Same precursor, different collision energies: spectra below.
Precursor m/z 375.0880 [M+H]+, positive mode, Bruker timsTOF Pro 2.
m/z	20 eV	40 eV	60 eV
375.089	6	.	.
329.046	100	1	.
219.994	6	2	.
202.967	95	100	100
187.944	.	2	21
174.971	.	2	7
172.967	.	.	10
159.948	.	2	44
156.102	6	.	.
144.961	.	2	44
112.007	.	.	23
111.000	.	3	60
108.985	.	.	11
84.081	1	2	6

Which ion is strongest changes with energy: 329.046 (C14H15Cl2N2O3+) at the low end, 202.967 (C8H5Cl2O2+) at the high end.
fragments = 329.046 C14H15Cl2N2O3+; 202.967 C8H5Cl2O2+; 187.944 C7H2Cl2O2+; 159.948 C6H2Cl2O+; 144.961 C6H3Cl2+; 112.007 C6H5Cl+; 111.000 C6H4Cl+; 108.985 C6H2Cl+
formula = C16H20Cl2N2O4
smiles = CCOC(=O)N1CCC(NC(=O)c2cc(Cl)c(OC)c(Cl)c2)CC1
